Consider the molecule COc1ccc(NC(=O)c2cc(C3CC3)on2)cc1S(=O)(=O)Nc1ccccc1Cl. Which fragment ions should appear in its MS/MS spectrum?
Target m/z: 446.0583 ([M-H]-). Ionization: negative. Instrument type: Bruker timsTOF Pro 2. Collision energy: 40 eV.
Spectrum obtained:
108.045 11 C6H6NO-
125.004 7
126.012 12
222.044 13
257.012 24
294.996 10
320.974 3 C13H6ClN2O4S-
337.006 100 C14H10ClN2O4S-
